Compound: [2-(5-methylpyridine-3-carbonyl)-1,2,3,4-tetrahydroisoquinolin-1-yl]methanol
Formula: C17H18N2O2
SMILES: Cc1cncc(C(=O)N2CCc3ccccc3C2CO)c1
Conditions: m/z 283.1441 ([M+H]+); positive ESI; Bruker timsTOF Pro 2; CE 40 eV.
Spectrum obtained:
92.0495(15); 93.0576(37); 94.0652(24); 117.0704(5); 120.0447(10); 122.0605(95); 129.0707(5); 132.0811(100); 144.0811(12); 149.0714(21); 162.0921(27); 283.1456(5)
